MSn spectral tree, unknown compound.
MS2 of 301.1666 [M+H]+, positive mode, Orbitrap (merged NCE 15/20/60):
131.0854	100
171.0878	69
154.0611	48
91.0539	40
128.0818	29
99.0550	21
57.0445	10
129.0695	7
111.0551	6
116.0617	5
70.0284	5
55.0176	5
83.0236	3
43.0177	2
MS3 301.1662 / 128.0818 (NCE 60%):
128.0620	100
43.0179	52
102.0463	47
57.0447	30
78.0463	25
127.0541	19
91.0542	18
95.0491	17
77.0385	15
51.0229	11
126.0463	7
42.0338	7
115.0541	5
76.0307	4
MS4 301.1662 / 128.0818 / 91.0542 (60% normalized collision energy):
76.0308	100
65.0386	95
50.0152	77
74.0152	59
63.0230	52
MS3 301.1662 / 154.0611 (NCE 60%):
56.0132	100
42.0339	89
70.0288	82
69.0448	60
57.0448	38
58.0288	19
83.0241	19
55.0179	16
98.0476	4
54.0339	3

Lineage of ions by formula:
C16H21N4O2+, minus C11H11NO gives C5H10N3O+
C16H21N4O2+, minus C10H13N gives C6H8N3O2+
- Determine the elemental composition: C16H20N4O2
- Which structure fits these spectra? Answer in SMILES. Cc1noc(CCNC(=O)NC2CCCc3ccccc32)n1
